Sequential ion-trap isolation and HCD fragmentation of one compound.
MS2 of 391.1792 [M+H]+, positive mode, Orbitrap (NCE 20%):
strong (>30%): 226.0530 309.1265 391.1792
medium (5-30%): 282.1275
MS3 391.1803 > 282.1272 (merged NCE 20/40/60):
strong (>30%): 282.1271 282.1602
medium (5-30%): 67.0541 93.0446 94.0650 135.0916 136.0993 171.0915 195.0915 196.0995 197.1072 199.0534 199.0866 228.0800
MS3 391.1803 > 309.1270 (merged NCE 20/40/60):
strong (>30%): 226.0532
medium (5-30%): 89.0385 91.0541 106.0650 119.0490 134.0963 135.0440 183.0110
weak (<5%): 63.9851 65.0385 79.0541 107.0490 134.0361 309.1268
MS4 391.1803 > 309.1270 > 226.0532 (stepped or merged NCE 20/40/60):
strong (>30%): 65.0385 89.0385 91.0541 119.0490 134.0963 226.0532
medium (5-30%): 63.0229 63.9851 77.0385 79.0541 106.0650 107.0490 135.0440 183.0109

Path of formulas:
C19H27N4O3S+ -(C4H6N2)-> C15H21N2O3S+ -(C5H9N)-> C10H12NO3S+
{"formula": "C19H26N4O3S", "smiles": "CCNS(=O)(=O)c1ccc(C)c(C(=O)N2CCCCC2c2ccnn2C)c1"}
